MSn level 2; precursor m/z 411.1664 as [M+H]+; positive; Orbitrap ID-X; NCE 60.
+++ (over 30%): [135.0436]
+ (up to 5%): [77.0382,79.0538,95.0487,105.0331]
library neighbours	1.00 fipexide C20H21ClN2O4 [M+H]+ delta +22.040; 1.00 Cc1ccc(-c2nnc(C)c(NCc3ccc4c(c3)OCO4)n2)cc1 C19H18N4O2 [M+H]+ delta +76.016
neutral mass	410.1590
candidate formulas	C21H22N4O5 (+0.3 ppm), C23H29Cl2FO (+2.9 ppm), C19H33ClFO2PS (-4.9 ppm); 76 CHNOPSFCl formulas within 5 ppm
formula	C21H22N4O5
diagnostic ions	135.0436 = methylenedioxybenzyl or methoxybenzoyl
rdbe	13
groups	amide, benzene ring, pyridine, pyrimidine
smiles	CC(C)(C)NC(=O)Cn1c(=O)n(Cc2ccc3c(c2)OCO3)c(=O)c2ncccc21
